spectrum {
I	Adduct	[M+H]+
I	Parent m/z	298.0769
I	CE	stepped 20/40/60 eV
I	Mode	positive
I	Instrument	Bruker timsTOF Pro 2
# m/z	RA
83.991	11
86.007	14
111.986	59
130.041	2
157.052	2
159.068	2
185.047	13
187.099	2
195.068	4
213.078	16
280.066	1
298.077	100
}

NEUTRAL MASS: 297.0684
FORMULA: C14H11N5OS
SMILES: N(C(=O)c1cscn1)c1nc2cc(C#N)ccc2n1CC
